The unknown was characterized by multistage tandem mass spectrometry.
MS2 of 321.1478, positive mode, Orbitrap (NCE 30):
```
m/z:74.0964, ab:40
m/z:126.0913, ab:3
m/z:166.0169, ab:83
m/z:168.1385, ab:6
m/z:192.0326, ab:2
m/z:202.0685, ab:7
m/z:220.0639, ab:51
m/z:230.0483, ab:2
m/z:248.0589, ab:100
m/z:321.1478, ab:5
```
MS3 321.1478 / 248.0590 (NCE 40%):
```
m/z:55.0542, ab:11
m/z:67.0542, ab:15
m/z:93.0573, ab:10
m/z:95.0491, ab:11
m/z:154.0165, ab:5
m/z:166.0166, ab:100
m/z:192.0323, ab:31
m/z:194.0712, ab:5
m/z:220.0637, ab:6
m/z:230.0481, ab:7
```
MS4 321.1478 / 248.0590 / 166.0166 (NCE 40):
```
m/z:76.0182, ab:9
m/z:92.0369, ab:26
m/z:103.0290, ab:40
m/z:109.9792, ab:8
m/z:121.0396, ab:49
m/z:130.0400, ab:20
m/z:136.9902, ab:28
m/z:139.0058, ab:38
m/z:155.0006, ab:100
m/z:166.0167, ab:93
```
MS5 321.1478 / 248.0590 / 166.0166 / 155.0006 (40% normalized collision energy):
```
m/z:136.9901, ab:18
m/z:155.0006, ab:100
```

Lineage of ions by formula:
C16H22ClN4O+, minus C4H11N gives C12H11ClN3O+, minus C5H6O gives C7H5ClN3+
Ionized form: [M+H]+
Molecular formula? C16H21ClN4O
What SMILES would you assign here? CC(C)N(C)C(=O)C1CCN(c2ncc(C#N)cc2Cl)CC1
